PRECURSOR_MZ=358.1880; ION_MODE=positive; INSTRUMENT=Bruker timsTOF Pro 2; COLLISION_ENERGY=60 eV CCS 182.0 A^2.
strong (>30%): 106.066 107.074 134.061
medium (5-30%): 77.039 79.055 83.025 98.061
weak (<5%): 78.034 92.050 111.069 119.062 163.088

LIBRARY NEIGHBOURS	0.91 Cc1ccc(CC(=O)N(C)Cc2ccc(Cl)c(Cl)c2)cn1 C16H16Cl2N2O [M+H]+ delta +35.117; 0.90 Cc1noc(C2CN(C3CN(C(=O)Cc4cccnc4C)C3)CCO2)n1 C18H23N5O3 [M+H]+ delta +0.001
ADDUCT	[M+H]+
NEUTRAL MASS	357.1801
FORMULA	C18H23N5O3
RDBE	10
SMILES	Cc1noc(C2CN(C3CN(C(=O)Cc4ccncc4C)C3)CCO2)n1
